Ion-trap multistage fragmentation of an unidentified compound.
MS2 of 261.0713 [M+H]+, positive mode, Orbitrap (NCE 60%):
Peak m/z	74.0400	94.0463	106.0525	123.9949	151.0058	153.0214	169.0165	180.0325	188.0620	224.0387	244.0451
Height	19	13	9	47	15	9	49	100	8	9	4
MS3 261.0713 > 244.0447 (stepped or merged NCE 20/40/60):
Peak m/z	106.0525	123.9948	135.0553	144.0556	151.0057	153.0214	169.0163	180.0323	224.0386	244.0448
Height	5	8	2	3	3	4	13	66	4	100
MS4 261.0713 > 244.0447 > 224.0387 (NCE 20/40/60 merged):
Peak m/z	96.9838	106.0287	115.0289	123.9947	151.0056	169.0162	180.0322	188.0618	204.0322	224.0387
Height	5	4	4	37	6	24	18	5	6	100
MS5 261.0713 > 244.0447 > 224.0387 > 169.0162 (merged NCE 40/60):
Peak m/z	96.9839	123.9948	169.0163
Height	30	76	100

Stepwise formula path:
C10H12ClF2N4+ -(H3N)-> C10H9ClF2N3+ -(FH)-> C10H8ClFN3+
What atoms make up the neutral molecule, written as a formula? C10H11ClF2N4
Structure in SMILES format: Cc1nc(NCC(F)(F)CN)c(Cl)cc1C#N
